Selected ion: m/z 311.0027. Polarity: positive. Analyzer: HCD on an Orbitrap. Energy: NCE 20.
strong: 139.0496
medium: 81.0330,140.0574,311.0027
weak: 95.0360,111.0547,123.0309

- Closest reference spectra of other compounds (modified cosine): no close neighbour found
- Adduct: [M+H]+
- Which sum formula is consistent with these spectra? C12H11BrN2O3
- Fragment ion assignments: 140.0574 C6H8N2O2+; 139.0496 C6H7N2O2+; 111.0547 C5H7N2O+; 95.0360 C5H5NO+; 81.0330 C5H5O+
- Top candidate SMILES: NNC(=O)c1ccc(COc2ccccc2Br)o1
